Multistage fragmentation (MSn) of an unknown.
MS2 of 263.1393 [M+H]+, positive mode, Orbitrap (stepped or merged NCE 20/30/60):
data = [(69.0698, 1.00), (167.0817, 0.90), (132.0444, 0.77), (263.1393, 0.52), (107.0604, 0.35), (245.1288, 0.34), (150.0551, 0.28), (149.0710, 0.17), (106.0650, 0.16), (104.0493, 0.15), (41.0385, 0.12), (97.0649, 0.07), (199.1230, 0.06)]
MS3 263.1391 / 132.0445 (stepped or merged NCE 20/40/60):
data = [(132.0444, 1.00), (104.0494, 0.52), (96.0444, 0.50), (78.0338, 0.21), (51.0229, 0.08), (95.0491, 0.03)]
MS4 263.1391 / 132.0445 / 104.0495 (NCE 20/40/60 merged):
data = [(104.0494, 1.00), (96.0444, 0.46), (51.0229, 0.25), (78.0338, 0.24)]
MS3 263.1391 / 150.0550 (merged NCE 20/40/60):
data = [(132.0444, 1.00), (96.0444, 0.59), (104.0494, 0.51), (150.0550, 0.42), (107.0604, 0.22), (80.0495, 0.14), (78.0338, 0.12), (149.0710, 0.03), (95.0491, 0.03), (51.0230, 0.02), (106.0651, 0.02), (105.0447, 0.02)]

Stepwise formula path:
C14H19N2O3+, minus C6H13NO2 gives C8H6NO+, minus CO gives C7H6N+
C14H19N2O3+, minus C6H11NO gives C8H8NO2+
{"formula": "C14H18N2O3", "smiles": "O=C(O)CC(NC(=O)C1CCCC1)c1ccccn1"}
